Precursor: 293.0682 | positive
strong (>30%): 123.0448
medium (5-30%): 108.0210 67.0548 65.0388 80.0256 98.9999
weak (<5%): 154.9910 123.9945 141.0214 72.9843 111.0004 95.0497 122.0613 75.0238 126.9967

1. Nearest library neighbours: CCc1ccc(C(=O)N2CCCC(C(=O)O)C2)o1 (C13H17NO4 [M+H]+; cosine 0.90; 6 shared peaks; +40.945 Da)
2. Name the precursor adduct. [M+H]+
3. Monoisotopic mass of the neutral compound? 292.0615
4. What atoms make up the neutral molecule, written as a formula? C14H13ClN2O3
5. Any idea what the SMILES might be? c1(C(=O)Nc2ccc(C(N)=O)c(Cl)c2)ccc(CC)o1
6. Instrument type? Bruker timsTOF Pro 2
7. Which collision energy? 60 eV
8. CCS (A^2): 170.9
